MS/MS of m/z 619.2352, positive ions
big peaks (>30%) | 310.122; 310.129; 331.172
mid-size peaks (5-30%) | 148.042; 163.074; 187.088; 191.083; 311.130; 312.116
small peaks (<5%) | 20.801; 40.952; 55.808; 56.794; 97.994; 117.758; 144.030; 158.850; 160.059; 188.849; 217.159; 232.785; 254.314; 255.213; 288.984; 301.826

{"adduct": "[2M+H]+", "formula": "C14H19N3O3S", "groups": "benzene ring", "smiles": "CC(C)c1nc(COc2cccc(N=S(C)(C)=O)c2)no1", "name": "dimethyl[(3-{[5-(propan-2-yl)-1,2,4-oxadiazol-3-yl]methoxy}phenyl)imino]-lambda6-sulfanone", "instrument": "Bruker timsTOF Pro 2", "collision_energy": "stepped 20/40/60 eV", "ccs": "238.0"}
